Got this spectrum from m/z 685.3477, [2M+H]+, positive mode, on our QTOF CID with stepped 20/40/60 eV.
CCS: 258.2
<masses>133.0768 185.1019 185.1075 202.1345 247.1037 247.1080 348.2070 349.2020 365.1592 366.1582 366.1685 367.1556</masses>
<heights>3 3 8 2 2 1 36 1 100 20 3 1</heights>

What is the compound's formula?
C18H22N4O3
Degrees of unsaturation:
10
Substructures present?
amide, benzene ring, pyrrolidine
Can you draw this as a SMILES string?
O=C(CCCc1nc(-c2ccccc2)no1)NCC(=O)N1CCCC1
